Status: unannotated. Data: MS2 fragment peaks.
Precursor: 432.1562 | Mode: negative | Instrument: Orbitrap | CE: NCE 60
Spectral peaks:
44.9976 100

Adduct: [M+HCOO]-
Formula: C23H21N3O3
Smiles: O=C1OC2(CCCN(C(=O)c3ccc(Cn4ccnc4)cc3)C2)c2ccccc21
